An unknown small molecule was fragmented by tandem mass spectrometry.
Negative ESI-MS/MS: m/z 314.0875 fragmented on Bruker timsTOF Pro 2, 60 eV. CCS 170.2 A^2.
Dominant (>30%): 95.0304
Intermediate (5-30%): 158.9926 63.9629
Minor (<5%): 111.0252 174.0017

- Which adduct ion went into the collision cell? [M-H]-
- What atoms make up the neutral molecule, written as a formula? C14H18FNO4S
- Structure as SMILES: O=C(O)CN(C1CCCCC1)S(=O)(=O)c1ccc(F)cc1
